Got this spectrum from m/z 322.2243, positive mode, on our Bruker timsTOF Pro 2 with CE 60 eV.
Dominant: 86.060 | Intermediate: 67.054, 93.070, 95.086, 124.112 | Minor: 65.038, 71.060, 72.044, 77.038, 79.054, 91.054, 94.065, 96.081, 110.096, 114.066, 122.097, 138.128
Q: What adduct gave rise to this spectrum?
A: [M+H]+
Q: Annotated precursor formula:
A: C16H28N5O2+
Q: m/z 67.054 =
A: C5H7+
Q: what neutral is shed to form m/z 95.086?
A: C9H17N5O2
Q: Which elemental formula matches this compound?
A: C16H27N5O2
Q: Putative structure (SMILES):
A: CC(=O)N1CCN(Cc2nc(N(C)C)no2)CC12CCCCC2
Q: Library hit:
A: 1-(4-{[3-(dimethylamino)-1,2,4-oxadiazol-5-yl]methyl}-1,4-diazaspiro[5.5]undecan-1-yl)ethan-1-one
